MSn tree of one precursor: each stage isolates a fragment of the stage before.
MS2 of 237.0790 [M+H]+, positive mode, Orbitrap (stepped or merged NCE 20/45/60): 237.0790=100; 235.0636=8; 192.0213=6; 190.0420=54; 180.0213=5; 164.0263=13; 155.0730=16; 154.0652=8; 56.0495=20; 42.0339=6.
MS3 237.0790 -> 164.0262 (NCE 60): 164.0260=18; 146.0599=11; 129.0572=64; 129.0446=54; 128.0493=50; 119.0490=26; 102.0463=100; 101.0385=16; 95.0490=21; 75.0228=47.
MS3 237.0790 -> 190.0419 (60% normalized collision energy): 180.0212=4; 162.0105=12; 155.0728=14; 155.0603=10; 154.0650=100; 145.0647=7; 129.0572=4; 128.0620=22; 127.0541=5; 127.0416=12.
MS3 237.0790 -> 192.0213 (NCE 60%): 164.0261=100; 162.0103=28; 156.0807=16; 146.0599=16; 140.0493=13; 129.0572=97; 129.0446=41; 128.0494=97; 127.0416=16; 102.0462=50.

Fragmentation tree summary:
C12H14ClN2O+ -(C3H7NO)-> C9H7ClN+
C12H14ClN2O+ -(CH5NO)-> C11H9ClN+
C12H14ClN2O+ -(C2H7N)-> C10H7ClNO+
Formula: C12H13ClN2O
Smiles: O=C1Nc2cc(Cl)ccc2C12CCNCC2
